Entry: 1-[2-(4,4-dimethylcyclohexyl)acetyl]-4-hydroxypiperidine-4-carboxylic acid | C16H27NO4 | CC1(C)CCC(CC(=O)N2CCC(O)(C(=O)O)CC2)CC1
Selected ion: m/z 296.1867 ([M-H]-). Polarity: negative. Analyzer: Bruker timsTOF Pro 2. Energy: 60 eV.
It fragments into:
• 69.035;0.26
• 92.049;0.02
• 98.061;0.07
• 144.067;0.05
• 151.113;0.06
• 168.139;1.00
• 182.158;0.02
• 196.169;0.03
